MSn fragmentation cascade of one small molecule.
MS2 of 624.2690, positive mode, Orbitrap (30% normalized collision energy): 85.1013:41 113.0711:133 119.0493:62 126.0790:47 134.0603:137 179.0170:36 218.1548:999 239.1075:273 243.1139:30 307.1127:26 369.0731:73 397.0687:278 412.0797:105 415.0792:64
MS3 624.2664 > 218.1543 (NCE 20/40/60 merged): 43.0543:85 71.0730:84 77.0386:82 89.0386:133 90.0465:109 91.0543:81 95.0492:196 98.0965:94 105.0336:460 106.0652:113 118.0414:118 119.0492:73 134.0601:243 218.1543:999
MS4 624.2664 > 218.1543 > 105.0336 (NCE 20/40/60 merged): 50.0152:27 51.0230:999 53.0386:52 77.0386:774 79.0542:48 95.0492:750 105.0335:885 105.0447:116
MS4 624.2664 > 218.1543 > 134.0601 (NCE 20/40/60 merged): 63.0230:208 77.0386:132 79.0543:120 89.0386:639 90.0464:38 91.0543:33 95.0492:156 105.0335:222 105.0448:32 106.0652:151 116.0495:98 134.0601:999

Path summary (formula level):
C32H42N5O4S2+ -(C18H22N4O3S2)-> C14H20NO+ -(C7H15N)-> C7H5O+
C32H42N5O4S2+ -(C18H22N4O3S2)-> C14H20NO+ -(C6H12)-> C8H8NO+
What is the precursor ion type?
[M+H]+
Elemental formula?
C32H41N5O4S2
Write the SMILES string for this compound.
COc1cc(C)c(Sc2cnc(NC(=O)c3ccc(CNC(C)C(C)(C)C)cc3)s2)cc1C(=O)N1CCN(C(C)=O)CC1
